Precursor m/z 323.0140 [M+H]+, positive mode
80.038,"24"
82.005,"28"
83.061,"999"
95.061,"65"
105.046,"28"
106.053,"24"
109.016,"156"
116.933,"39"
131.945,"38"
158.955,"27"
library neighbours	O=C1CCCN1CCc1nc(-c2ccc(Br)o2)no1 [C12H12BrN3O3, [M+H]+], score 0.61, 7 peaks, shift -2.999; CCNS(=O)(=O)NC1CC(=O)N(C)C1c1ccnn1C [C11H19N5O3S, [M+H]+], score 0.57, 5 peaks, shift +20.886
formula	C12H11BrN4O2
rdbe	9
smiles	Cc1cnn(CCc2nc(-c3ccc(Br)o3)no2)c1
instrument	Bruker timsTOF Pro 2
collision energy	60 eV
ccs	163.9
